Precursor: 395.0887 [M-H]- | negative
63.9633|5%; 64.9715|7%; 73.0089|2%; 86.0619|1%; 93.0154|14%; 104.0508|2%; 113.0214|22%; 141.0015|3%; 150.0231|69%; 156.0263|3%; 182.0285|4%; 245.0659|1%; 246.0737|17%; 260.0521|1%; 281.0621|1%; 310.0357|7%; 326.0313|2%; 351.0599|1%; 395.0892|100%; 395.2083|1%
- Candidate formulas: C18H18F2N2O4S (+1.1 ppm), C14H17FN8OS2 (+2.3 ppm), C13H14ClFN10O2 (-3.5 ppm), C12H17FN4O10 (+7.8 ppm); 206 CHNOPSFCl formulas within 10 ppm
- Molecular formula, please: C18H18F2N2O4S
- Assigned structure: O=C(NCc1ccccc1S(=O)(=O)N1CCOCC1)c1cc(F)cc(F)c1
- Common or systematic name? 3,5-difluoro-N-{[2-(morpholine-4-sulfonyl)phenyl]methyl}benzamide
- Instrument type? Bruker timsTOF Pro 2
- Which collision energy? 20/40/60 eV combined
- CCS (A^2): 185.8
